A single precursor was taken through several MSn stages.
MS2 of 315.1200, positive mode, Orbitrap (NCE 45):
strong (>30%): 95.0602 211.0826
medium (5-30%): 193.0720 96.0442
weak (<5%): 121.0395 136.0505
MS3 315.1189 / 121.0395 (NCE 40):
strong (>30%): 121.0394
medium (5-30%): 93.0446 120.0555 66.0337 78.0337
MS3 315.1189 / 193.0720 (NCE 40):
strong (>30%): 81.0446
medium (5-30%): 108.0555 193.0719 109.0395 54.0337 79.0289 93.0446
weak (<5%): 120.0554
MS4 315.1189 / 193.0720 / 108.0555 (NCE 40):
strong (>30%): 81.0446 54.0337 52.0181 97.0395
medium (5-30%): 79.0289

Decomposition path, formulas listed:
C14H15N6O3+, minus C8H10N4O2 gives C6H5N2O+
C14H15N6O3+, minus C6H6N2O gives C8H9N4O2+
State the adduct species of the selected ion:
[M+H]+
Candidate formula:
C14H14N6O3
Elucidated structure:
Cn1c(=O)c2c(ncn2CC(=O)Nc2ccncc2)n(C)c1=O
